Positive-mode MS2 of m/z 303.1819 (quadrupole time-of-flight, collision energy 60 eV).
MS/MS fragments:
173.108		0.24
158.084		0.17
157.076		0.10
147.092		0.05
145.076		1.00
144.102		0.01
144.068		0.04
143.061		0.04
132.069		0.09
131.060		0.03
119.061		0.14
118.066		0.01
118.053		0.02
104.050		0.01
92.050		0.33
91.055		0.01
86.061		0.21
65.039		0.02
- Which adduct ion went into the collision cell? [M+H]+
- Molecular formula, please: C16H22N4O2
- Assigned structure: CCn1c(C(C)NC(=O)C2COCCN2)nc2ccccc21
- Which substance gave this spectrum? N-[1-(1-ethyl-1H-1,3-benzodiazol-2-yl)ethyl]morpholine-3-carboxamide
